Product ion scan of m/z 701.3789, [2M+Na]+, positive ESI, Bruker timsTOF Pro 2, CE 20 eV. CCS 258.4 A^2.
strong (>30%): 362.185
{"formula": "C20H25N3O2", "fragments": "362.185 C20H25N3NaO2+"}
